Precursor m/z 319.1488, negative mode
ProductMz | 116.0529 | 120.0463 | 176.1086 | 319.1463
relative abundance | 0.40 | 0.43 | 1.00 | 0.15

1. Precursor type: [M-H]-
2. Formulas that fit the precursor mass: C17H24N2O2S (+0.7 ppm), C22H21FO (-4.9 ppm), C13H20N8S (+9.1 ppm); 35 CHNOPSFCl formulas within 10 ppm
3. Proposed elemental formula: C17H24N2O2S
4. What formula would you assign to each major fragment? 176.1086 C11H14NO-; 120.0463 C7H6NO-; 116.0529 C5H10NS-
5. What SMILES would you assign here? CC1(C)CC(NC(=O)NC2CCSCC2)c2ccccc2O1
6. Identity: 3-(2,2-dimethyl-3,4-dihydro-2H-1-benzopyran-4-yl)-1-(thian-4-yl)urea
7. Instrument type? Bruker timsTOF Pro 2
8. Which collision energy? 20 eV
9. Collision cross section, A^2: 184.5
